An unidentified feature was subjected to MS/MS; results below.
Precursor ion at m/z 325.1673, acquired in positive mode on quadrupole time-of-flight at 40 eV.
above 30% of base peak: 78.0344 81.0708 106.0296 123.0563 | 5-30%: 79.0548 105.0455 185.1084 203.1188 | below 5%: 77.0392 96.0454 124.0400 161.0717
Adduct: [M+H]+. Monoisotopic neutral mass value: 324.1586. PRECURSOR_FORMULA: C18H21N4O2+. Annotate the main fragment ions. 203.1188 C12H15N2O+; 185.1084 C12H13N2+; 123.0563 C6H7N2O+; 106.0296 C6H4NO+; 105.0455 C6H5N2+; 81.0708 C6H9+; 79.0548 C6H7+; 78.0344 C5H4N+. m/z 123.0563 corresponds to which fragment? C6H7N2O+. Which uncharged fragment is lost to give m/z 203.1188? C6H6N2O. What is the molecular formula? C18H20N4O2. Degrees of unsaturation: 11. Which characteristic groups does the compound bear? amide; pyridine. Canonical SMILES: O=C(NC1CCC(NC(=O)c2ccccn2)CC1)c1ccccn1.
